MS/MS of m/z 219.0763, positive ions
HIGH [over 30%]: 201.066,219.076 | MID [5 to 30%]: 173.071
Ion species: [M+H]+
Exact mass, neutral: 218.0691
Which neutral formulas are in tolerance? C9H12F2N2S (+0.4 ppm), C11H10N2O3 (-0.5 ppm), C8H14ClF3O (+2.3 ppm), C7H14F3O2P (+3.1 ppm), C6H11ClN6O (+3.4 ppm); 6 CHNOPSFCl formulas within 5 ppm
Provide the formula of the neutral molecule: C11H10N2O3
Which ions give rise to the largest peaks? 201.066 C11H9N2O2+; 173.071 C10H9N2O+
List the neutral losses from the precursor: H2O (water) to 201.066, CH2O2 (formic acid (or H2O + CO)) to 173.071
Substructures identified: carboxylic acid; benzene ring; imidazole
Assigned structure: Cc1c[nH]c(=O)n1-c1cccc(C(=O)O)c1
Instrument: Orbitrap ID-X
Which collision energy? NCE 20%
